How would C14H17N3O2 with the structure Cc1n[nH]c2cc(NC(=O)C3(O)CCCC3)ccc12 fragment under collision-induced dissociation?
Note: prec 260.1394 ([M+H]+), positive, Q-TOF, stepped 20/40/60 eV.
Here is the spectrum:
strong (>30%): 214.1348 260.1409
medium (5-30%): 95.0502 105.0468 107.0616 131.0619 132.0699 148.0880 174.0672 242.1293
Collision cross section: 167.9
